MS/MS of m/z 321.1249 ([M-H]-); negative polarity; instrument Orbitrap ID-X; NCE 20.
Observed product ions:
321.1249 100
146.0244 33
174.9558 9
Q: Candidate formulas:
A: C10H20FN6O3P (+1.0 ppm), C19H18N2O3 (+1.3 ppm), C11H22N4O5S (+3.4 ppm), C15H22F3O2P (+3.8 ppm); 24 CHNOPSFCl formulas within 5 ppm
Q: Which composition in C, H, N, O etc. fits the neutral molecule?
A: C19H18N2O3
Q: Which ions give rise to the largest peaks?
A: 146.0244 C8H4NO2-
Q: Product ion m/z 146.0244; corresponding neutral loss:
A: C11H13NO
Q: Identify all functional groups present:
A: amide, imide, benzene ring
Q: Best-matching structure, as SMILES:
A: CC(C)(C)c1ccc(C(=O)NN2C(=O)c3ccccc3C2=O)cc1
Q: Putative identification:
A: 4-tert-butyl-N-(1,3-dioxo-1,3-dihydro-2H-isoindol-2-yl)benzamide
